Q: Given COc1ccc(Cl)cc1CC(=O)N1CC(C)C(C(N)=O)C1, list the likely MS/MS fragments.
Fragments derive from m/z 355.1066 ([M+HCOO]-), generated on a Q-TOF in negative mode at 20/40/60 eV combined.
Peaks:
m/z: 84.045; ab: 0.275; assignment: C4H6NO-
m/z: 127.087; ab: 0.366; assignment: C6H11N2O-
m/z: 181.008; ab: 0.098
m/z: 231.068; ab: 0.075; assignment: C13H12ClN2-
m/z: 309.099; ab: 1.000; assignment: C15H18ClN2O3-
